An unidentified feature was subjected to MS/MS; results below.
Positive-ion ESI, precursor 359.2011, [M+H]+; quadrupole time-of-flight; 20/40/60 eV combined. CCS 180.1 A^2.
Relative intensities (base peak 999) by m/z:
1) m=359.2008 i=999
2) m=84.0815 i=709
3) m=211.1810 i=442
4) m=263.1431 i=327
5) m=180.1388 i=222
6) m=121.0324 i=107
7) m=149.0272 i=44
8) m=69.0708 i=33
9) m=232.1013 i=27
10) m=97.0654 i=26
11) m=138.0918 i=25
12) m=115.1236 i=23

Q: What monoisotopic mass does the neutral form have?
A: 358.1926
Q: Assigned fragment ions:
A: 263.1431 C11H23N2O3S+, 211.1810 C12H23N2O+, 180.1388 C11H18NO+, 149.0272 C5H9O3S+, 121.0324 C4H9O2S+, 84.0815 C5H10N+, 69.0708 C5H9+
Q: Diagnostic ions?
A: 84.0815 = tetrahydropyridinium (piperidine type)
Q: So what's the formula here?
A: C17H30N2O4S
Q: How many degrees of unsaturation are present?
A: 4
Q: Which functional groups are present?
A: amide; piperidine
Q: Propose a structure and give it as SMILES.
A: O=S(C)(=O)CCCC(=O)N(C)C1CCCN(C(=O)C2CC(C)C2)C1
